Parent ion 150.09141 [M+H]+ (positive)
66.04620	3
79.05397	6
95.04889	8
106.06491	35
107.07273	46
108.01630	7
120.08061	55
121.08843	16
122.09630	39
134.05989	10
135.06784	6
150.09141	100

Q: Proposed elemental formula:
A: C9H11NO
Q: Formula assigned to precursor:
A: C9H12NO+
Q: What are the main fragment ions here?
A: 122.09630 C8H12N+; 120.08061 C8H10N+; 107.07273 C7H9N+
Q: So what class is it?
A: Benzoyl derivatives
Q: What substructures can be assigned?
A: aldehyde, aniline nitrogen, benzene ring
Q: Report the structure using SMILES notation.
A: CN(C)c1ccc(C=O)cc1
Q: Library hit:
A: 4-(DIMETHYLAMINO)BENZALDEHYDE
Q: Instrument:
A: Orbitrap ID-X
Q: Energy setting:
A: merged NCE 20/45/60
